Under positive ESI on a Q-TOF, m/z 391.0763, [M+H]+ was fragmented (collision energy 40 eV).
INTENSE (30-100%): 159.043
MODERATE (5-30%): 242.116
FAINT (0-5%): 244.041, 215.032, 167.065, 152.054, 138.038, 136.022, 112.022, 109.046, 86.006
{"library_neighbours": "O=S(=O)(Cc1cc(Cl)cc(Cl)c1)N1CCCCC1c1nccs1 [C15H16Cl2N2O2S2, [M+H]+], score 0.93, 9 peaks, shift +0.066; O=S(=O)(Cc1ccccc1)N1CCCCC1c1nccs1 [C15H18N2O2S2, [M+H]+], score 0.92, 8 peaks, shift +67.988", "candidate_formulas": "C16H17F3N2O2S2 (+1.7 ppm), C11H17F6O6P (+6.0 ppm), C11H15ClF4N6OS (+9.6 ppm); 214 CHNOPSFCl formulas within 10 ppm", "formula": "C16H17F3N2O2S2", "precursor_ion": "C16H18F3N2O2S2+", "fragments": "244.041 C11H9F3NS+", "smiles": "O=S(=O)(Cc1ccccc1C(F)(F)F)N1CCCCC1c1nccs1", "name": "2-(1,3-thiazol-2-yl)-1-{[2-(trifluoromethyl)phenyl]methanesulfonyl}piperidine"}
